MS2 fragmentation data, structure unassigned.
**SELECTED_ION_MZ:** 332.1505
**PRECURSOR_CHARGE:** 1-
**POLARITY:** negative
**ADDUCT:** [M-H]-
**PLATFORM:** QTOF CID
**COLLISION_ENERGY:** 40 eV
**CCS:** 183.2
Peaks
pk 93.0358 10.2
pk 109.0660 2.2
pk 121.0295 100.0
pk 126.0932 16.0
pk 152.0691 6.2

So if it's [M-H]-, the molecule itself is 332.1505 + 1.0073 = 333.1578 Da.
Only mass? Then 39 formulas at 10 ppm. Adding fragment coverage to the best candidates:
C18H23NO5 +0.5 ppm, 100%
C19H19N5O -3.6 ppm, 100%
C14H19N7O3 +8.5 ppm, 100%
The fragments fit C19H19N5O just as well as C18H23NO5, but the true formula is C18H23NO5 (+0.5 ppm, RDBE 8).
Reading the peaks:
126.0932 C7H12NO-, loss of C11H10O4
121.0295 C7H5O2-, loss of C11H17NO3
93.0358 C6H5O-, loss of C12H17NO4
These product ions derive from O=C(O)C1CCCC(C(=O)NCCc2ccc3c(c2)OCCO3)C1, molecular formula C18H23NO5.
